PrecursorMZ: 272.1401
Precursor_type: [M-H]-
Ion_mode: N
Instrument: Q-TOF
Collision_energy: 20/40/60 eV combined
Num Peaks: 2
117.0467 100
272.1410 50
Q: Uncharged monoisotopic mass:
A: 273.1477
Q: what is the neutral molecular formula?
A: C15H19N3O2
Q: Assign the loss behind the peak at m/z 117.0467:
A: C8H13NO2
Q: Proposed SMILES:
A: N#Cc1ccccc1NC(=O)CCN1CCCC(O)C1
